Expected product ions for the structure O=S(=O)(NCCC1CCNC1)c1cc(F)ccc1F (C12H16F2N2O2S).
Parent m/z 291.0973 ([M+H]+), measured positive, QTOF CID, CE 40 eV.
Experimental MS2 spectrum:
(176.982, 100) "C6H3F2O2S+" / (98.097, 66) "C6H12N+" / (113.021, 38) "C6H3F2+" /
(274.072, 29) "C12H14F2NO2S+" / (96.082, 15) "C6H10N+" / (141.027, 14) /
(206.009, 13) "C7H6F2NO2S+" / (97.089, 12) "C6H11N+" / (129.015, 12) /
(82.066, 6) "C5H8N+" / (220.025, 4) "C8H8F2NO2S+" / (160.986, 4) "C6H3F2OS+" /
(81.071, 3) "C6H9+" / (291.098, 3) "C12H17F2N2O2S+"
CCS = 161.7
